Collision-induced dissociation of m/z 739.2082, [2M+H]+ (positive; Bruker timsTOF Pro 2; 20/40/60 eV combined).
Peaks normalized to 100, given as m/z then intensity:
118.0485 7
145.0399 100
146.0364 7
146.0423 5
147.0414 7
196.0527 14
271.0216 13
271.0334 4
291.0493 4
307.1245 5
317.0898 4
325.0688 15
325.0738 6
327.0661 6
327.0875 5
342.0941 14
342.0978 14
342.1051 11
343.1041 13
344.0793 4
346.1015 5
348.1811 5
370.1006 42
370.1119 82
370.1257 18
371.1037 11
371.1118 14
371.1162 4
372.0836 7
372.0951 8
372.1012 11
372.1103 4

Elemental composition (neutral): C18H16ClN5O2. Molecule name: 8-chloro-2-ethyl-4-[3-(1H-1,2,3,4-tetrazol-1-yl)benzoyl]-3,4-dihydro-2H-1,4-benzoxazine. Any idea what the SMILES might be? c1(-n2cnnn2)cccc(C(=O)N2CC(CC)Oc3c(Cl)cccc32)c1.
